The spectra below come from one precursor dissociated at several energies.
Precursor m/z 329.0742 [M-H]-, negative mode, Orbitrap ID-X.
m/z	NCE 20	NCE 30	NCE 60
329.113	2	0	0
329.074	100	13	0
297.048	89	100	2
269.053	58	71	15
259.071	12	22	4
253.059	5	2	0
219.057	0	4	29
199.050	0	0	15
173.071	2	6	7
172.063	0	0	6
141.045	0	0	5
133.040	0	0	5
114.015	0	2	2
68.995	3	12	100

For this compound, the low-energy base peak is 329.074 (C14H12F3N2O4-) and the high-energy base peak is 68.995 (CF3-).
What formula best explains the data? C14H13F3N2O4
Chemotaxonomic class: Organoheterocyclic compounds > Azoles > Pyrazoles
Putative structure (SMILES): COC(=O)C(O)(c1c(C)[nH]n(-c2ccccc2)c1=O)C(F)(F)F
